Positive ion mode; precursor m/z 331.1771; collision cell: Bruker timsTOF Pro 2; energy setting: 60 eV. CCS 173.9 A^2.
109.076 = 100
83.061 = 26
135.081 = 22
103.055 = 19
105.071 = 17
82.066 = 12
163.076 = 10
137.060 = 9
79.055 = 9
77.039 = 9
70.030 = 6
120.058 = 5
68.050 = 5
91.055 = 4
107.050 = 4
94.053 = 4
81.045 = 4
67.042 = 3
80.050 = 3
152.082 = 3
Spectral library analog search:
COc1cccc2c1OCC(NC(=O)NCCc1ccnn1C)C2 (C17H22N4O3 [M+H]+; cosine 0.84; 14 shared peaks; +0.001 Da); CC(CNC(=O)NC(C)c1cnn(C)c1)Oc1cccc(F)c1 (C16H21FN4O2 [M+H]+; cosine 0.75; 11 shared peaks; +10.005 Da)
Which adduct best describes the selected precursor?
[M+H]+
Which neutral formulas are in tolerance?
C9H24ClFN8O2 (+1.0 ppm), C17H22N4O3 (+1.9 ppm), C13H27FO8 (+2.5 ppm), C17H25ClF2N2 (+7.2 ppm); 38 CHNOPSFCl formulas within 10 ppm
Molecular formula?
C17H22N4O3
Write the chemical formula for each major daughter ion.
163.076 C10H11O2+, 137.060 C8H9O2+, 135.081 C9H11O+, 109.076 C6H9N2+, 105.071 C8H9+, 103.055 C8H7+, 83.061 C4H7N2+, 79.055 C6H7+
Any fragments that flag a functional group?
77.039 = phenyl
Molecular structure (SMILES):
COc1ccc2c(c1)OCC(NC(=O)NC(C)c1cnn(C)c1)C2
